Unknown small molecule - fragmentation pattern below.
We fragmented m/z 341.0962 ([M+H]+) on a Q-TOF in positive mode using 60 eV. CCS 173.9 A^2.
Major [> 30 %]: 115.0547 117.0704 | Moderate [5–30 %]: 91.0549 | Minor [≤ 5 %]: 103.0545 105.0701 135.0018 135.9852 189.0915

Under [M+H]+, neutral M equals 341.0962 - 1.0073 = 340.0889 Da.
Accurate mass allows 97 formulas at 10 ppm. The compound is C18H16N2O3S (+2.2 ppm, 12 rings plus double bonds).
My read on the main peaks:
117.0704 C9H9+, loss of C9H8N2O3S
115.0547 C9H7+, loss of C9H10N2O3S
91.0549 C7H7+, loss of C11H10N2O3S
Structural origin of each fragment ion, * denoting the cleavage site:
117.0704 *C1(c2ccccc2)CC1
115.0547 *C1(c2ccccc2)CC1
The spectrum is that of 2-{4-oxo-3H,4H-thieno[3,2-d]pyrimidin-3-yl}ethyl 1-phenylcyclopropane-1-carboxylate, C18H16N2O3S, SMILES O=C(OCCn1cnc2ccsc2c1=O)C1(c2ccccc2)CC1.
